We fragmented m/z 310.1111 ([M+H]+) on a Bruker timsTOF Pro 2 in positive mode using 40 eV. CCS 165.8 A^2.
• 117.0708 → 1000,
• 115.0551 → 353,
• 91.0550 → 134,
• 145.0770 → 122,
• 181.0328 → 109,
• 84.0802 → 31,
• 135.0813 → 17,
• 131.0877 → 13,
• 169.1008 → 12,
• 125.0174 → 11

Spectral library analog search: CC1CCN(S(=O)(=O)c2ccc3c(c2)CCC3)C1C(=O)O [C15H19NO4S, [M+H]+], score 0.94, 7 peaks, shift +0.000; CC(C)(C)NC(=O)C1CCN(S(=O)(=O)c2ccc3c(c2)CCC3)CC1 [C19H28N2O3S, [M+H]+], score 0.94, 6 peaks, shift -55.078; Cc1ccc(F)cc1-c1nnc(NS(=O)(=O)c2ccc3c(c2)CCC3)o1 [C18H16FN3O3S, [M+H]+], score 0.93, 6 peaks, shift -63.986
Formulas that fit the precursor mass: C15H19NO4S (+1.1 ppm), C12H18ClF2N3O2 (-5.6 ppm), C9H19ClF3N3O3 (-9.3 ppm); 43 CHNOPSFCl formulas within 10 ppm
Elemental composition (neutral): C15H19NO4S
Which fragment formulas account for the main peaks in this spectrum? 181.0328 C9H9O2S+, 117.0708 C9H9+, 115.0551 C9H7+, 91.0550 C7H7+, 84.0802 C5H10N+
Substructure-indicative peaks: 91.0550 = benzyl/tropylium
Give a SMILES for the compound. OC(=O)CN(C1CCC1)S(=O)(=O)c1ccc2c(c1)CCC2
